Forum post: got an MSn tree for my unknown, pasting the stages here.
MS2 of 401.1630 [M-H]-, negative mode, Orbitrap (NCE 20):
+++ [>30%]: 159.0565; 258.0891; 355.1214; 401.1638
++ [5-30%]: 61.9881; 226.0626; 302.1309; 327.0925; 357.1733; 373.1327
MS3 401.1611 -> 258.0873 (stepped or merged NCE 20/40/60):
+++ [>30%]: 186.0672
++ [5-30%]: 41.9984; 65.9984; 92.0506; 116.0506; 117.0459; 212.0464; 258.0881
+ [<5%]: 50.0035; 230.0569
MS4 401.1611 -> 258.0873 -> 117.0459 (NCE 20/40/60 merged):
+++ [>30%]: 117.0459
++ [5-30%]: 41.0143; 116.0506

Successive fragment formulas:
C23H21N4O3- -(C10H9N)-> C13H12N3O3-
Q: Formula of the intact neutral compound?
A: C23H22N4O3
Q: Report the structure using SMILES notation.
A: CCOC(=O)c1nn(-c2ccccc2)c(=O)cc1NCCc1c[nH]c2ccccc12
